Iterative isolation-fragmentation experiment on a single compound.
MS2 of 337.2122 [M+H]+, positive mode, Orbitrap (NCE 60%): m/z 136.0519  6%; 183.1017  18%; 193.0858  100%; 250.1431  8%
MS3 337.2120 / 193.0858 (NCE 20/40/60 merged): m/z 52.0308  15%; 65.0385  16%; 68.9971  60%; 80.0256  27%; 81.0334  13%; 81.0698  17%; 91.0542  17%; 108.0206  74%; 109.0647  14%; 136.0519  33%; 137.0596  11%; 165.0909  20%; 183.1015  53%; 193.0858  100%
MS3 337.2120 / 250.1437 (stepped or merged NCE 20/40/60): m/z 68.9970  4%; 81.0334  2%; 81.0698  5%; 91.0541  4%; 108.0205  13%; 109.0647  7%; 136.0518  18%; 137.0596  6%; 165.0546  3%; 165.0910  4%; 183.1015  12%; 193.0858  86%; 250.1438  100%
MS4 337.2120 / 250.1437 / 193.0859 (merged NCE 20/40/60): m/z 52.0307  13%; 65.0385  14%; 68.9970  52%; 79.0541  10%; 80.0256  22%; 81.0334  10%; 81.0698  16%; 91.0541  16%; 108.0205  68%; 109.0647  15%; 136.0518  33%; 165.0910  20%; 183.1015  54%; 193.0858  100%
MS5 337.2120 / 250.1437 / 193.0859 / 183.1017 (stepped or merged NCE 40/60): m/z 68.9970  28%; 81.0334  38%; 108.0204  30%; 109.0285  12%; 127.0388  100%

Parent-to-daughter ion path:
C18H29N2O4+, minus C7H16N2O gives C11H13O3+
C18H29N2O4+, minus C4H9NO gives C14H20NO3+, minus C3H7N gives C11H13O3+
{"formula": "C18H28N2O4", "smiles": "CCOc1cc(OCC)cc(C(=O)NCCCN2CCOCC2)c1"}
